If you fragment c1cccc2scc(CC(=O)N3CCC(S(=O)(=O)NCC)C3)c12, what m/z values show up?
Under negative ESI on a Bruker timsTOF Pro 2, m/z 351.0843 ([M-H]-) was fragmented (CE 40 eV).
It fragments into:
- dominant: 199.0881 / 157.9893 / 94.0306 [C5H4NO-]
- intermediate: 241.0858 / 215.0041 / 149.0704
- minor: 242.0581
Ion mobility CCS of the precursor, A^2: 201.5
